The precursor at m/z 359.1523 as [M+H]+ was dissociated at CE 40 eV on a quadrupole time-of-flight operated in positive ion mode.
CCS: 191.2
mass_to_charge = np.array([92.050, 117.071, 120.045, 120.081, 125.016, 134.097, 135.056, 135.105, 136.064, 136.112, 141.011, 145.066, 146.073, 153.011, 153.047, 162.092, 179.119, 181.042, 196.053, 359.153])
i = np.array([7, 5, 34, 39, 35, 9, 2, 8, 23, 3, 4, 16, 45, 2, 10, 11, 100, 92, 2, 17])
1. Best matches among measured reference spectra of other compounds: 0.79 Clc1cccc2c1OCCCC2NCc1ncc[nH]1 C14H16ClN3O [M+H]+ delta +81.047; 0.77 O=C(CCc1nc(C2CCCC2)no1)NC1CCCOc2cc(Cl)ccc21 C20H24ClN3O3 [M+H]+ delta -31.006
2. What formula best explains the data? C20H23ClN2O2
3. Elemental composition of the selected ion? C20H24ClN2O2+
4. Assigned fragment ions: 181.042 C10H10ClO+; 145.066 C10H9O+; 125.016 C7H6Cl+; 120.081 C8H10N+; 120.045 C7H6NO+
5. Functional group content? amide, benzene ring, pyridine, aryl chloride
6. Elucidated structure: CC(C)C(C(=O)NC1CCCOc2cc(Cl)ccc21)c1cccnc1
